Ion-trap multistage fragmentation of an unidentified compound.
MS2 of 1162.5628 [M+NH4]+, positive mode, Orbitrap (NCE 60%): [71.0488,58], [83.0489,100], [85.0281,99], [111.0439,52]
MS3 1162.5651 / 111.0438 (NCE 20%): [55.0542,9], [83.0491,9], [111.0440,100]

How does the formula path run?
C55H88NO25+, minus C49H81NO23 gives C6H7O2+
Elemental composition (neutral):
C55H84O25
Write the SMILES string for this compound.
CC(=O)OC1C(C)OC(OC(=O)C23CCC(C)(C)CC2C2=CCC4C5(C)CC(O)C(OC6OC(C(=O)O)C(O)C(O)C6O)C(C)(C(=O)O)C5CCC4(C)C2(C)CC3)C(OC2OC(C)C(O)C(O)C2O)C1OC1OCC(O)(CO)C1O
